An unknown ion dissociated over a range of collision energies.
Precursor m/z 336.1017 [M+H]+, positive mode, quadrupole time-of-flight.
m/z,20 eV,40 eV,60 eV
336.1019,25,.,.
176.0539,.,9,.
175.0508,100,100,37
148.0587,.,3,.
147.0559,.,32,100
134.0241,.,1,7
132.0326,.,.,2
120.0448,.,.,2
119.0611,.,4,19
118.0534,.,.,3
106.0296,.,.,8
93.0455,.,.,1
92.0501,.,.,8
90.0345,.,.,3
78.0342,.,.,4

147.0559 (C8H7N2O+) becomes the base peak at high energy, while 175.0508 (C9H7N2O2+) holds that role at low energy.
Fragments: 175.0508 C9H7N2O2+, 147.0559 C8H7N2O+, 119.0611 C7H7N2+
Formula: C15H17N3O4S
Smiles: Cn1cc(C(=O)N2CC3CS(=O)(=O)CC3C2)c(-c2ccoc2)n1
